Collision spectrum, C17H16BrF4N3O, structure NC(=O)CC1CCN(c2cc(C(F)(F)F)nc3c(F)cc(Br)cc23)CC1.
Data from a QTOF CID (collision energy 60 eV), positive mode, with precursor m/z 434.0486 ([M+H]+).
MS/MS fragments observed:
m/z 79.054 <0.54> [C6H7+] 81.070 <0.99> [C6H9+] 84.081 <0.53> [C5H10N+] 109.065 <0.37> [C7H9O+] 126.091 <0.42> [C7H12NO+] 222.040 <0.42> [C11H5F3N2+] 241.039 <0.46> [C11H5F4N2+] 242.047 <0.72> 288.959 <0.61> [C10H5BrF3N2+] 293.069 <0.96> [C15H9F4N2+] 294.077 <0.81> [C15H10F4N2+] 300.959 <0.54> 308.965 <0.69> [C10H6BrF4N2+] 320.964 <1.00> [C11H6BrF4N2+] 372.995 <0.29> [C15H10BrF4N2+]
